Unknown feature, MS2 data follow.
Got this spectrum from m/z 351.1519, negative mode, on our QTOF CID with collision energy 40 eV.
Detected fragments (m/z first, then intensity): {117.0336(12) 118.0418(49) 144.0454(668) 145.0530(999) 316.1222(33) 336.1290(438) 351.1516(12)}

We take [M-H]-, so the intact neutral weighs 351.1519 + 1.0073 = 352.1592 Da.
formula_candidates=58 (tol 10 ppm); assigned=C21H21FN2O2; error=+1.3 ppm; rdbe=12
Explained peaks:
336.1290 C20H17FN2O2-, loss of a methyl radical (CH3)
316.1222 C20H16N2O2-, loss of CH4F
145.0530 C9H7NO-, loss of C12H13FNO
144.0454 C9H6NO-, loss of C12H14FNO
Matched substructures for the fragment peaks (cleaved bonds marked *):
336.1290 *Oc1ccc2[nH]cc(CC(=O)NCC3(c4ccccc4F)CC3)c2c1
316.1222 *Oc1ccc2[nH]cc(CC(=O)NCC3(c4ccccc4*)CC3)c2c1
145.0530 *c1c[nH]c2ccc(OC)cc12
144.0454 *c1c[nH]c2ccc(OC)cc12
Note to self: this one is c12ccc(OC)cc1c(CC(=O)NCC1(c3ccccc3F)CC1)c[nH]2, C21H21FN2O2.
